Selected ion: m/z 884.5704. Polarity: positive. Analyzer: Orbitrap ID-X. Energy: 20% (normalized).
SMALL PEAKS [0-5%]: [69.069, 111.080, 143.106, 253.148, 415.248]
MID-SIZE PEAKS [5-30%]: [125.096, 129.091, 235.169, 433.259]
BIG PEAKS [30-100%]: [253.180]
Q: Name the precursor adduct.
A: [M+NH4]+
Q: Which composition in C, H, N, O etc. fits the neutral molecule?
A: C47H78O14
Q: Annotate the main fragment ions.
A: 433.259 C25H37O6+; 253.180 C15H25O3+; 235.169 C15H23O2+; 143.106 C8H15O2+; 129.091 C7H13O2+; 125.096 C8H13O+; 69.069 C5H9+
Q: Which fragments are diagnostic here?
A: 69.069 = prenyl cation
Q: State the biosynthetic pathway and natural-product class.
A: Polyketides; Polyethers; Polyether ionophores
Q: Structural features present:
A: carboxylic acid, ketone, alcohol, methoxy
Q: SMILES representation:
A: COC1CCC(OC2CC(C3(C)CCC4(CC(O)C(C)C(C(C)C=C(C)C(=O)C(C)CC(C)C(=O)O)O4)O3)OC3(OC(C4OC(O)(CO)C(C)CC4C)CC3C)C2C)OC1C
Q: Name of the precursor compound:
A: Dianemycin
Q: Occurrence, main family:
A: Streptomycetaceae
